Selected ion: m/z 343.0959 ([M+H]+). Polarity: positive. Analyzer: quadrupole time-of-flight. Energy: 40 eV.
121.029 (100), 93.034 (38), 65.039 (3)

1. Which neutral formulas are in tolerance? C17H15ClN4O2 (+0.8 ppm), C11H19FN2O7S (-3.1 ppm), C17H20ClFO2S (+8.7 ppm); 104 CHNOPSFCl formulas within 10 ppm
2. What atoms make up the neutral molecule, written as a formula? C17H15ClN4O2
3. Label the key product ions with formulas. 121.029 C7H5O2+, 93.034 C6H5O+
4. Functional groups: amide; phenol; nitrile; benzene ring; pyridine; piperazine; aryl chloride
5. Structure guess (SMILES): c1cc(Cl)c(C#N)nc1N1CCN(C(=O)c2cccc(O)c2)CC1
